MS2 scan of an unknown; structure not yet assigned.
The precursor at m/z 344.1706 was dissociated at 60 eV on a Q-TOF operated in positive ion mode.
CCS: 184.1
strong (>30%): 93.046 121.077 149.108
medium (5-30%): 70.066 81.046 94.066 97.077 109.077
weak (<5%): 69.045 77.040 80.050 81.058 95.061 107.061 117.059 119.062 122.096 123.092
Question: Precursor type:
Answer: [M+H]+
Question: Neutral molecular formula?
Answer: C15H20F3N5O
Question: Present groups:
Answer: tertiary amine; piperidine; pyrazole; trifluoromethyl
Question: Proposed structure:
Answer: CCn1cc(C2CCN(Cc3nc(CC(F)(F)F)no3)CC2)cn1
